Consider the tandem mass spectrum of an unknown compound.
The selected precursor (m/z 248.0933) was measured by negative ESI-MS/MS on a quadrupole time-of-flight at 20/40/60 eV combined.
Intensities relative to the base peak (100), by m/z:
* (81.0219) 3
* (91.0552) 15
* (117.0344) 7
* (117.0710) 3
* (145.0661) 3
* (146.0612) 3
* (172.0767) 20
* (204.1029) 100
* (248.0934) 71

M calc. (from [M-H]-): 248.0933 + 1.0073 = 249.1006 Da
Searched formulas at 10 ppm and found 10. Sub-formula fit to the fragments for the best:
C13H15NO4 +1.9 ppm, 100%
C8H16ClN5O2 +5.3 ppm, 94%
C7H16N5O3P +6.0 ppm, 100%
C11H12FN5O -8.1 ppm, 35%
Equal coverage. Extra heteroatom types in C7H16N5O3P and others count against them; C13H15NO4 stands (+1.9 ppm, RDBE 7).
Interpretation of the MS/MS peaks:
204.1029 C12H14NO2-, loss of carbon dioxide (CO2)
172.0767 C11H10NO-, loss of C2H4O3
145.0661 C10H9O-, loss of C3H5NO3
117.0344 C8H5O-, loss of C5H9NO3
91.0552 C7H7-, loss of C6H7NO4
81.0219 C4H3NO-, loss of C9H11O3
Spectrum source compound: COC1CN(C(=O)Cc2cccc(C(=O)O)c2)C1, C13H15NO4.
Remember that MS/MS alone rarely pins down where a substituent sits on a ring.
